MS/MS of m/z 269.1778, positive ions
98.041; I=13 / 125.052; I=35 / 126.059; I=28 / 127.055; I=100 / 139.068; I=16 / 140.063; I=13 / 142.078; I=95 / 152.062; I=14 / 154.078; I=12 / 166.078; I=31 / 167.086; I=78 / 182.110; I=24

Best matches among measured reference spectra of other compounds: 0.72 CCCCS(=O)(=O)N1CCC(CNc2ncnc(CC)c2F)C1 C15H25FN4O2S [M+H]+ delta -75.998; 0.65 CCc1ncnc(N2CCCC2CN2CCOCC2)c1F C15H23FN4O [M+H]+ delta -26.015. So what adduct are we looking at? [M+H]+. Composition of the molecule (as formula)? C13H21FN4O. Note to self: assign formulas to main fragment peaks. 182.110 C9H13FN3+, 166.078 C8H9FN3+, 152.062 C7H7FN3+, 142.078 C6H9FN3+, 140.063 C6H7FN3+, 139.068 C7H8FN2+, 126.059 C6H7FN2+, 125.052 C6H6FN2+. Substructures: tertiary amine; morpholine; pyrimidine; aryl fluoride. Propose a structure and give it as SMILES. CCc1ncnc(NC(C)CN2CCOCC2)c1F. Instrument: Bruker timsTOF Pro 2. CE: 60 eV. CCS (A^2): 160.8.
